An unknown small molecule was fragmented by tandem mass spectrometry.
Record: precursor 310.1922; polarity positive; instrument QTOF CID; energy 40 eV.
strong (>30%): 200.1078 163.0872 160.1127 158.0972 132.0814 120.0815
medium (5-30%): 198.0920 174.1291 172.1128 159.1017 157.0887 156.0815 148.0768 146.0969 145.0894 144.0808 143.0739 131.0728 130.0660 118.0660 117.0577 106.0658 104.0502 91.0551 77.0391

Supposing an [M+H]+ ion, M works out to 310.1922 - 1.0073 = 309.1849 Da.
15 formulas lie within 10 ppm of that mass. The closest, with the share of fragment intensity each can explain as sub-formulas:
C16H24FN3O2 -1.1 ppm, 89%
C19H23N3O +2.6 ppm, 97%
C17H28NO2P -2.7 ppm, 79%
C12H20FN9 +7.6 ppm, 85%
C16H27N3OS -8.3 ppm, 86%
Selected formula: C19H23N3O (error +2.6 ppm, RDBE 10).
Annotated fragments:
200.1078 C13H14NO+, loss of C6H10N2
163.0872 C9H11N2O+, loss of C10H13N
160.1127 C11H14N+, loss of C8H10N2O
158.0972 C11H12N+, loss of C8H12N2O
132.0814 C9H10N+, loss of C10H14N2O
120.0815 C8H10N+, loss of C11H14N2O
104.0502 C7H6N+, loss of C12H18N2O
What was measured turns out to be Cc1ccc(C(N)=O)cc1NCC1CCN(c2ccccc2)C1, i.e. C19H23N3O.
